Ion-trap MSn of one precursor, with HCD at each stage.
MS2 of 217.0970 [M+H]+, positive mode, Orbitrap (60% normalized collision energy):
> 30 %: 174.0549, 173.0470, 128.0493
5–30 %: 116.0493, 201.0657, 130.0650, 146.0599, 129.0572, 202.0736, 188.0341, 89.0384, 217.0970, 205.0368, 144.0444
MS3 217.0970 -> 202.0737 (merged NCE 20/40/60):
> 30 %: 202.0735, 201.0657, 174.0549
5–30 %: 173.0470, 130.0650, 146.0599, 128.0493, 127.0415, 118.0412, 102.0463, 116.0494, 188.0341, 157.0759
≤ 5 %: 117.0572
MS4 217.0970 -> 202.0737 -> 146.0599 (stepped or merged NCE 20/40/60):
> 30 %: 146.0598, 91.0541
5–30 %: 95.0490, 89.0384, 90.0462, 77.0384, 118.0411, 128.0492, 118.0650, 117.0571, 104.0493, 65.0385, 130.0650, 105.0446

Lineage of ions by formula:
C12H13N2O2+ -(CH3)-> C11H10N2O2+ -(C2H2NO)-> C9H8NO+
- Which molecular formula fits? C12H12N2O2
- Tentative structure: CN(C)c1cc(C(=O)O)c2ccccc2n1
